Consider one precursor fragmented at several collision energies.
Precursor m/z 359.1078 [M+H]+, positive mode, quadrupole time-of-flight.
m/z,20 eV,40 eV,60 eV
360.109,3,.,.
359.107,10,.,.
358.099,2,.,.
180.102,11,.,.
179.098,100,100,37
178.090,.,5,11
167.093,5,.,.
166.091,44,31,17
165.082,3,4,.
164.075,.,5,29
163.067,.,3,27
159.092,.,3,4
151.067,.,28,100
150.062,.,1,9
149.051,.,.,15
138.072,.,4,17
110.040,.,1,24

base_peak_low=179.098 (C10H12FN2+); base_peak_high=151.067 (C8H8FN2+)
{"fragments": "179.098 C10H12FN2+, 178.090 C10H11FN2+, 166.091 C9H11FN2+, 164.075 C9H9FN2+, 163.067 C9H8FN2+, 151.067 C8H8FN2+, 149.051 C8H6FN2+, 138.072 C8H9FN+", "formula": "C18H16ClFN4O", "smiles": "CN1CCN(Cc2nnc(-c3ccccc3Cl)o2)c2ccc(F)cc21"}
